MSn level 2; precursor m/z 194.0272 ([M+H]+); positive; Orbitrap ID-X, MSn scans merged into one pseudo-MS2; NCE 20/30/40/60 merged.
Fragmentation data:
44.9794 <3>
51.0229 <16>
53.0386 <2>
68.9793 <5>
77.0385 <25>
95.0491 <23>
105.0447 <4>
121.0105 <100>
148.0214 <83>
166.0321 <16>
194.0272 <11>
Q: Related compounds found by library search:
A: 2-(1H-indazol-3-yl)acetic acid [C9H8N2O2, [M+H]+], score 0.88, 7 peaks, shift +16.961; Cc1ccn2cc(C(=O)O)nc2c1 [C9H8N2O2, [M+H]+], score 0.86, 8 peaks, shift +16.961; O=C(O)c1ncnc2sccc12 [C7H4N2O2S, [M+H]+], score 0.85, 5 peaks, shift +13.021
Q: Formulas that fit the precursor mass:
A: C7HF2N5 (-0.4 ppm), C9H7NO2S (+0.9 ppm)
Q: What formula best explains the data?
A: C9H7NO2S
Q: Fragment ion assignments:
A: 166.0321 C8H8NOS+, 148.0214 C8H6NS+, 77.0385 C6H5+
Q: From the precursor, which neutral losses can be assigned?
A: CO (carbon monoxide) to 166.0321; CH2O2 (formic acid (or H2O + CO)) to 148.0214
Q: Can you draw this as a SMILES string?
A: O=C(O)Cc1nsc2ccccc12
Q: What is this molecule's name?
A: 1,2-Benzisothiazole-3-acetic acid
